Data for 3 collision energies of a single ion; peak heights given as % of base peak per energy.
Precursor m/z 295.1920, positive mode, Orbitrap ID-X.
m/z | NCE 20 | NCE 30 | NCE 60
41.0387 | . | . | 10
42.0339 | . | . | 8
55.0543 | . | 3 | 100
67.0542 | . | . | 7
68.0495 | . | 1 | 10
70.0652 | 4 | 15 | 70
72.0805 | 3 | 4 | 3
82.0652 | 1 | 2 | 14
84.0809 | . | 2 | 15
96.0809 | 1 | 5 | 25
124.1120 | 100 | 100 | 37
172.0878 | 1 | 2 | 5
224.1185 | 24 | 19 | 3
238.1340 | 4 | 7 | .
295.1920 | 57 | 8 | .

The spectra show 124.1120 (C8H14N+) as the strongest signal at low energy, with 55.0543 (C4H7+) taking its place at high energy.
{"adduct": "[M+H]+", "fragments": "224.1185 C14H14N3+, 124.1120 C8H14N+, 96.0809 C6H10N+, 84.0809 C5H10N+, 82.0652 C5H8N+, 70.0652 C4H8N+, 55.0543 C4H7+", "formula": "C18H22N4", "smiles": "c1ccc(-c2cnc(NC3CCN(C4CC4)CC3)cn2)cc1"}
